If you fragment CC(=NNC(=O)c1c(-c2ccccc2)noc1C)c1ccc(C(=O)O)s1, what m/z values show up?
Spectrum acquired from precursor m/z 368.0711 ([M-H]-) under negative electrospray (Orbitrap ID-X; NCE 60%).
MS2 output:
major, > 30 % | 41.998 [CNO-] 56.980 124.021
minor, ≤ 5 % | 57.975 80.980 82.029 82.995 83.013 90.034
